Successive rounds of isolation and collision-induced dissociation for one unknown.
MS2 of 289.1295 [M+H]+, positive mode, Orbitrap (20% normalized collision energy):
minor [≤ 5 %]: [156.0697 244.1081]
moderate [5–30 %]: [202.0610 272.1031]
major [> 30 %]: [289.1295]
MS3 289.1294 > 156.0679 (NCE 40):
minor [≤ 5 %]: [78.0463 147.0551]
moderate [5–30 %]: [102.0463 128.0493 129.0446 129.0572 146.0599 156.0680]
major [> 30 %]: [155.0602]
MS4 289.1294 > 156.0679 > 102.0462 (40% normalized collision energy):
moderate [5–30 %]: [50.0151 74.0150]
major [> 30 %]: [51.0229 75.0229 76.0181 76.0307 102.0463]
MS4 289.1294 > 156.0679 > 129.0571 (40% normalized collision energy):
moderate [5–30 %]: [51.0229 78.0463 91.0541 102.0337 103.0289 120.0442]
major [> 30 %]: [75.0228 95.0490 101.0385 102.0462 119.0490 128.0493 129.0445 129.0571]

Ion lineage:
C14H17N4O3+ -(C4H9N2O3)-> C10H8N2+ -(C2H2N2)-> C8H6+
C14H17N4O3+ -(C4H9N2O3)-> C10H8N2+ -(CHN)-> C9H7N+
FORMULA	C14H16N4O3
SMILES	CC(C)(CNc1ccnc2c([N+](=O)[O-])cccc12)C(N)=O
